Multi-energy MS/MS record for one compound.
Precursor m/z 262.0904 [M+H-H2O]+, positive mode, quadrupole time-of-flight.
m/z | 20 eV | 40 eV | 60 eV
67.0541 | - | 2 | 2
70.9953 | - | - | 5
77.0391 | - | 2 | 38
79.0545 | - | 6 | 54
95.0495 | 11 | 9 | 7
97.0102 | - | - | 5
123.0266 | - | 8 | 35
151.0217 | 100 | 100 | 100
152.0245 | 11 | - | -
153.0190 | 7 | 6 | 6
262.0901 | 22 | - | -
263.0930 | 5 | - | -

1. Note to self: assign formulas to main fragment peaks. 151.0217 C8H7OS+, 123.0266 C7H7S+, 95.0495 C6H7O+, 79.0545 C6H7+, 77.0391 C6H5+
2. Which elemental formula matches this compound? C14H17NO3S
3. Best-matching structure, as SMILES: c1c(C(=O)NC2CCCC2C(=O)O)sc2c1CCC2
